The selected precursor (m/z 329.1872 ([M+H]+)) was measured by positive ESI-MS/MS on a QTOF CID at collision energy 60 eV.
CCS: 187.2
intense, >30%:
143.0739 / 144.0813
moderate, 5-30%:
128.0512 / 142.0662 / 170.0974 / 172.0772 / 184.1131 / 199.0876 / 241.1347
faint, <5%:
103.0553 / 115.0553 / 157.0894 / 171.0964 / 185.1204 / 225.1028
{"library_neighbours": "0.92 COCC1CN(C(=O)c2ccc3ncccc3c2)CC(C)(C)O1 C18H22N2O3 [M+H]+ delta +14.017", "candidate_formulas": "C19H24N2O3 (+3.8 ppm), C16H28ClF3O (+5.6 ppm), C14H25ClN6O (+6.4 ppm), C12H21FN8O2 (+8.5 ppm); 37 CHNOPSFCl formulas within 10 ppm", "formula": "C19H24N2O3", "smiles": "COCC1CN(C(=O)c2ccc3nc(C)ccc3c2)CC(C)(C)O1"}
